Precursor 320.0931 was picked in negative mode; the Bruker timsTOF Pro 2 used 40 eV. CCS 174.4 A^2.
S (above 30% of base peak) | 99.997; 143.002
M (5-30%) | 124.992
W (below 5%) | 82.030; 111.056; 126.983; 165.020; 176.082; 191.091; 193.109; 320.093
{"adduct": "[M-H]-", "formula": "C14H16ClN5O2", "groups": "amide; lactam; imidazole; aryl chloride", "smiles": "Clc1c[nH]c(C(=O)NC2CCC(=O)NC2c2cncn2C)c1"}
